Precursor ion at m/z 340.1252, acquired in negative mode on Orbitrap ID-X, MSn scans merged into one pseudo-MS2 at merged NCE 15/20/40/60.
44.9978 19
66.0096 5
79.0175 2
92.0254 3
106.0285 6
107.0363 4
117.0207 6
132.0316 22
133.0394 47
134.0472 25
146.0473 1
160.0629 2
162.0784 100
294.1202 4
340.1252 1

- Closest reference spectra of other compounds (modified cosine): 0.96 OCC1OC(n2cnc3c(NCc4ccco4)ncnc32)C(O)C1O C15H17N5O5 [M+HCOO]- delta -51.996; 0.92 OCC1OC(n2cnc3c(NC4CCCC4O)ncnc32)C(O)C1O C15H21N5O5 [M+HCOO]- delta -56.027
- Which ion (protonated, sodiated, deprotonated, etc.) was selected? [M+HCOO]-
- Formula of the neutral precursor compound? C12H17N5O4
- Note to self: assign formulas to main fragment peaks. 294.1202 C12H16N5O4-; 162.0784 C7H8N5-; 134.0472 C5H4N5-; 133.0394 C5H3N5-; 132.0316 C5H2N5-; 117.0207 C5HN4-
- Peaks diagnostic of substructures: 134.0472 = deprotonated adenine
- Putative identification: n6-ethyladenosine
- Identify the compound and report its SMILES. CCNc1ncnc2c1ncn2C1OC(CO)C(O)C1O
